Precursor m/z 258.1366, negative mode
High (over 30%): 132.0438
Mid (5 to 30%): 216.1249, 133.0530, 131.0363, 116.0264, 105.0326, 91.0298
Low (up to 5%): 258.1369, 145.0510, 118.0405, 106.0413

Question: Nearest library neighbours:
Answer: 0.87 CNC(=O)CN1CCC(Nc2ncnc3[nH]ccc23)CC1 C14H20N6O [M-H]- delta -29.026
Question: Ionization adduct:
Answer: [M-H]-
Question: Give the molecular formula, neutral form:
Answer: C13H17N5O
Question: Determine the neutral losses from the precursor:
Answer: C2H2O (ketene) to 216.1249
Question: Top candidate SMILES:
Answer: CC(=O)N1CCC(CNc2ncnc3[nH]ccc23)C1
Question: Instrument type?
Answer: Bruker timsTOF Pro 2
Question: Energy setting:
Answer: 40 eV
Question: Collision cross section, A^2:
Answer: 165.7
